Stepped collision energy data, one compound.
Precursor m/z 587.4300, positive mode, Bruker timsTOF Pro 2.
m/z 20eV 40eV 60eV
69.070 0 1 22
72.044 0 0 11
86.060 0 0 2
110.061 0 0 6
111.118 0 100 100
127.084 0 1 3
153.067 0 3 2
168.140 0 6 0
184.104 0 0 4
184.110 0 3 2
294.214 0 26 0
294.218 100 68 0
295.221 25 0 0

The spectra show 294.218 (C16H28N3O2+) as the strongest signal at low energy, with 111.118 (C8H15+) taking its place at high energy.
{"adduct": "[2M+H]+", "fragments": "294.218 C16H28N3O2+, 111.118 C8H15+, 69.070 C5H9+", "formula": "C16H27N3O2", "smiles": "C1CCCC(C(C)N(C)C(=O)Nc2c(CC)noc2C)C1"}
